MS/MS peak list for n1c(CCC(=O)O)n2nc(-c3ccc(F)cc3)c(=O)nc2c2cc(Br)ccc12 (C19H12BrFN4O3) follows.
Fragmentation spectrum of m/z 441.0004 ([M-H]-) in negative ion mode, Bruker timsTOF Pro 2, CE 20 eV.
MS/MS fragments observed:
+++ (>30%):
397.010 [C18H11BrFN4O-] / 275.978
++ (5-30%):
440.999 [C19H11BrFN4O3-] / 368.995
+ (<5%):
354.003
